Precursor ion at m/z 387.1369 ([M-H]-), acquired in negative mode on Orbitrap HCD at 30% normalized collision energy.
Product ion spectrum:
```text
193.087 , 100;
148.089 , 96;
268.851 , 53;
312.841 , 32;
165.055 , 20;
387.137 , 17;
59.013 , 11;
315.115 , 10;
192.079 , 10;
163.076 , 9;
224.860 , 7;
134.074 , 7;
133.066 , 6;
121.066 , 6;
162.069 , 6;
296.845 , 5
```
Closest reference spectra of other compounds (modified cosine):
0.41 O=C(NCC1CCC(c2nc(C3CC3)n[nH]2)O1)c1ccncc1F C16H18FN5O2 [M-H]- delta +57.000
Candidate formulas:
C22H25ClO4 (+0.1 ppm), C13H21FN8O3S (+0.1 ppm), C15H25ClN6O2S (-1.7 ppm), C13H29N2O7PS (+2.2 ppm), C18H23F3N2O2S (+2.4 ppm); 60 CHNOPSFCl formulas within 5 ppm
Q: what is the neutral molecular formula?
C22H25ClO4
Parent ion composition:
C22H24ClO4-
Count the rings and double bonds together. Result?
10
Give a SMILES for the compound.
Cc1c(CCC(=O)O)ccc(OCc2cc(Cl)cc3c2OC(C)(C)C3)c1C
